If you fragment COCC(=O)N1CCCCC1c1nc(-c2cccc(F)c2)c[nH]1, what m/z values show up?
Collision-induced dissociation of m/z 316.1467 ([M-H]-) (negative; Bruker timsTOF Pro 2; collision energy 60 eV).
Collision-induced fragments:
(161.0517, 42)(C9H6FN2-)  (174.0598, 58)(C10H7FN2-)  (187.0677, 100)(C11H8FN2-)
(200.0749, 71)(C12H9FN2-)  (211.0675, 41)(C13H8FN2-)  (225.0813, 52)
(227.0996, 64)(C14H12FN2-)  (244.1263, 47)(C14H15FN3-)
